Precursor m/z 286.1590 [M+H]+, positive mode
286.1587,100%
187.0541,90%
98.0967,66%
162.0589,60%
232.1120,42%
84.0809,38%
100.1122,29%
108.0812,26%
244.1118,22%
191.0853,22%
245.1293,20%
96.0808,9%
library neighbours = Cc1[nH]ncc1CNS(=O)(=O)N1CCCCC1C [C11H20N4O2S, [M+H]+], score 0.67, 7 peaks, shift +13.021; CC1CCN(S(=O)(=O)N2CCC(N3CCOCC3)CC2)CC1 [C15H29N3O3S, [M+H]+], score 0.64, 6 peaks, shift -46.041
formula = C13H23N3O2S
precursor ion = C13H24N3O2S+
smiles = CC1CCCN(S(=O)(=O)N(CCC#N)CC2CC2)C1
name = 3-[(cyclopropylmethyl)[(3-methylpiperidin-1-yl)sulfonyl]amino]propanenitrile
instrument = Bruker timsTOF Pro 2
collision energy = 20/40/60 eV combined
ccs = 159.7
